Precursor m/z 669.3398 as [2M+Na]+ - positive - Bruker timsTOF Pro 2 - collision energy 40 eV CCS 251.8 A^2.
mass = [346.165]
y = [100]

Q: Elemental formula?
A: C18H21N5O
